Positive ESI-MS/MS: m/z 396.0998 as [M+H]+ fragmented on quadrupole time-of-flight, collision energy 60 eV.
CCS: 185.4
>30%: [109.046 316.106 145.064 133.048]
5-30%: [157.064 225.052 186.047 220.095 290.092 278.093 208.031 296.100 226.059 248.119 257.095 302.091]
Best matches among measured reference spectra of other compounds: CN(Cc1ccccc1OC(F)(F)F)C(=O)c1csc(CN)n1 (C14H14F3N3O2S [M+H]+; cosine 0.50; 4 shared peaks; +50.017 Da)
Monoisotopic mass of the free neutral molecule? 395.0915
Candidate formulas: C13H28ClFNO3PS2 (+1.1 ppm), C18H16F3N3O2S (+2.5 ppm), C17H18ClF4NO3 (+3.5 ppm); 177 CHNOPSFCl formulas within 10 ppm
From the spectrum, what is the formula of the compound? C18H16F3N3O2S
Structure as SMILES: N(c1ncnc2ccc(S(C)(=O)=O)cc12)C(Cc1ccccc1)C(F)(F)F
